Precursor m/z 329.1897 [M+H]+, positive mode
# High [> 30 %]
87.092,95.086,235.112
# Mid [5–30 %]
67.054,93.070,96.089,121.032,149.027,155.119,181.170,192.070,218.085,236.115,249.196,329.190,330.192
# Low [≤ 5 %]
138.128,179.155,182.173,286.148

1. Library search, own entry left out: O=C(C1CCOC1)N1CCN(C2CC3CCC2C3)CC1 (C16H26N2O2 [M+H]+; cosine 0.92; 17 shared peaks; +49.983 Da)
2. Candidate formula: C16H28N2O3S
3. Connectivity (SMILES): CS(=O)(=O)CCCC(=O)N1CCN(C2CC3CCC2C3)CC1
4. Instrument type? Bruker timsTOF Pro 2
5. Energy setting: 40 eV
6. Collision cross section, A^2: 169.6
